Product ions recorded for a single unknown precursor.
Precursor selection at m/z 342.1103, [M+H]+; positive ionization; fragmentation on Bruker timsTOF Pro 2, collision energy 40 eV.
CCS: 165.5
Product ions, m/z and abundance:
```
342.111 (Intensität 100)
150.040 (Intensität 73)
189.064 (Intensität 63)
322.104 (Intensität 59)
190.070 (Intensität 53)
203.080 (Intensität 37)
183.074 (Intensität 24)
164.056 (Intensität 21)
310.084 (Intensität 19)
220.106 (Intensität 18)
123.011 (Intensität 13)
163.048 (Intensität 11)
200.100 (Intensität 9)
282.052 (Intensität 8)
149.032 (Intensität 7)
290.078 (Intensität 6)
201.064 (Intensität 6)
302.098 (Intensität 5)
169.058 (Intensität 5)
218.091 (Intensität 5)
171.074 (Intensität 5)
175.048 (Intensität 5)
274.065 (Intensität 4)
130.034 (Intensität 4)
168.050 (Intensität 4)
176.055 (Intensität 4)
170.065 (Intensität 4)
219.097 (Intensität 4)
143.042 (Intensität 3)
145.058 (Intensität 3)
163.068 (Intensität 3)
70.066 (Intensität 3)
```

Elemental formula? C12H18F3N3O3S
Structure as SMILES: COCCS(=O)(=O)NCC1CCc2nc(C(F)(F)F)cn2C1
